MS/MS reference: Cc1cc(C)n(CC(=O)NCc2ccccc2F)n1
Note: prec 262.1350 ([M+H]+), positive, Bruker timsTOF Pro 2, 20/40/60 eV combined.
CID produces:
strong (>30%): 109.045 262.136
medium (5-30%): 83.029 109.076 217.114
weak (<5%): 68.050 97.077
